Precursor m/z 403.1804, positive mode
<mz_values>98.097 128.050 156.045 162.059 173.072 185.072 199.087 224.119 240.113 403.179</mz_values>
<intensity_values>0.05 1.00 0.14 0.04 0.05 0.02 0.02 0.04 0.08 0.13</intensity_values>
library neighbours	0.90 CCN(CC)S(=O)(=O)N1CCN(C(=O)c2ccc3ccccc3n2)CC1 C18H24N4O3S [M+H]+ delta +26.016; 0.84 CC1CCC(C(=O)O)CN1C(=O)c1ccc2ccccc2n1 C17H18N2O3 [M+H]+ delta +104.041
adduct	[M+H]+
neutral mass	402.1726
candidate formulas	C15H29F3N4OS2 (-0.9 ppm), C20H26N4O3S (+1.4 ppm), C19H31ClF4S (-9.9 ppm); 119 CHNOPSFCl formulas within 10 ppm
formula	C20H26N4O3S
groups	amide, sulfonamide, benzene ring, pyridine, piperazine
smiles	O=C(c1ccc2ccccc2n1)N1CCN(S(=O)(=O)N2CCCCCC2)CC1
instrument	Bruker timsTOF Pro 2
collision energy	40 eV
ccs	191.2
